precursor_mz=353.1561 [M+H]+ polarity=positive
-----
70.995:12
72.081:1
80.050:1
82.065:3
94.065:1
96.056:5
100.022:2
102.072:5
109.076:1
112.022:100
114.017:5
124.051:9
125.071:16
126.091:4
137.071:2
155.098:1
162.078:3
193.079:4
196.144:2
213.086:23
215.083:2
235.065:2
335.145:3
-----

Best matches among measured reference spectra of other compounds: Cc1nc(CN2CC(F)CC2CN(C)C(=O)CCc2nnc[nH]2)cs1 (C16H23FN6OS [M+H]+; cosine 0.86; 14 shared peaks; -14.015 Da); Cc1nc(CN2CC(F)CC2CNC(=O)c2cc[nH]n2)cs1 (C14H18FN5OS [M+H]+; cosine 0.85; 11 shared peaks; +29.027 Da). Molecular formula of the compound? C15H21FN6OS. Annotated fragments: 213.086 C10H14FN2S+, 125.071 C6H9N2O+, 124.051 C5H6N3O+, 112.022 C5H6NS+, 96.056 C4H6N3+. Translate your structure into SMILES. Cc1nc(CN2CC(F)CC2CNC(=O)CCc2nnc[nH]2)cs1. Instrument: Bruker timsTOF Pro 2. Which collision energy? 40 eV. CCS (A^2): 180.0.
